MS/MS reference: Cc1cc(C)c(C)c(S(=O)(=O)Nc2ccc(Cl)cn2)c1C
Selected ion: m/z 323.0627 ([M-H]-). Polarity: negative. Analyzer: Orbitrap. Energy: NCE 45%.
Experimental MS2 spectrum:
strong (>30%): 125.998 [C5H3ClN2-] 127.006 [C5H4ClN2-] 223.123 259.101
medium (5-30%): 189.960 [C5H3ClN2O2S-]
